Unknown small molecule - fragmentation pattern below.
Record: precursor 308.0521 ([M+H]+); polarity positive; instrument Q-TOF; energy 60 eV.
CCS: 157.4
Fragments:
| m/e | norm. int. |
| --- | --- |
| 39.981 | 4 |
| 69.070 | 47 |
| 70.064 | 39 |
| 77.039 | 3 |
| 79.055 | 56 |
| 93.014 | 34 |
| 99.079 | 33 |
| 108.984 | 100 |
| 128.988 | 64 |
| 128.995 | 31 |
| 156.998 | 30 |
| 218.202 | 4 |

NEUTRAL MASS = 307.0445
PRECURSOR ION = C12H16ClFNO3S+
FRAGMENTS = 128.988 C4H3NO2S+, 108.984 C6H2Cl+, 99.079 C6H11O+, 93.014 C6H2F+, 77.039 C6H5+, 70.064 C4H8N+, 69.070 C5H9+
FORMULA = C12H15ClFNO3S
RDBE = 5
GROUPS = sulfonamide, benzene ring, aryl fluoride, aryl chloride
SMILES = CC(NS(=O)(=O)c1c(F)cccc1Cl)C1CCCO1
